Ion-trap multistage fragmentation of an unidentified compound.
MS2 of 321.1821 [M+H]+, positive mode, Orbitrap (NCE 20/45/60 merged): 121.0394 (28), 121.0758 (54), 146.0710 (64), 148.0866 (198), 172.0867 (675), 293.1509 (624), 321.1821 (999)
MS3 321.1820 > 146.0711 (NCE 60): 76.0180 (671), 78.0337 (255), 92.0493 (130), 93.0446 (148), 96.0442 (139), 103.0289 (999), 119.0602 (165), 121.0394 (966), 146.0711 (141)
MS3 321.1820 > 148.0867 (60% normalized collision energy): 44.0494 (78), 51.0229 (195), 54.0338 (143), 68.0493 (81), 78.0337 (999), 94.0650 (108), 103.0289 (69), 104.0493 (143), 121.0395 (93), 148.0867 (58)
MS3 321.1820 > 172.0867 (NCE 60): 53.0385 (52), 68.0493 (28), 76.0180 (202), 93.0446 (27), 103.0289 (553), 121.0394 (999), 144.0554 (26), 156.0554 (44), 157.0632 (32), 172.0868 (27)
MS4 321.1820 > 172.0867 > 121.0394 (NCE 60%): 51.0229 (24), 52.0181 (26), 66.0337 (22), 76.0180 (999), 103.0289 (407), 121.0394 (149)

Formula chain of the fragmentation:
C18H21N6+ -(C10H13N3)-> C8H8N3+
C18H21N6+ -(C10H11N3)-> C8H10N3+
C18H21N6+ -(C8H11N3)-> C10H10N3+
{"formula": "C18H20N6", "name": "6-[4-(6-Cyclobutylpyrimidin-4-yl)piperazin-1-yl]pyridine-2-carbonitrile", "smiles": "c1(C2CCC2)cc(N2CCN(c3cccc(C#N)n3)CC2)ncn1"}
